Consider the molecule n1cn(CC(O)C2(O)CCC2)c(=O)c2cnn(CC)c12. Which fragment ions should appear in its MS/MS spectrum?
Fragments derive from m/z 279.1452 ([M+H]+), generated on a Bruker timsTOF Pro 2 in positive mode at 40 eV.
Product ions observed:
165.078:100.0,
137.047:89.7,
77.040:52.6,
79.055:25.1,
147.066:21.9,
119.036:18.4,
97.066:17.7,
110.035:16.6,
120.020:9.9,
109.053:4.9,
138.041:4.0,
216.104:3.5,
205.073:3.4,
136.050:3.3,
204.077:3.2,
121.053:3.2,
177.077:2.9,
185.072:2.8,
94.028:2.6
Collision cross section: 161.8
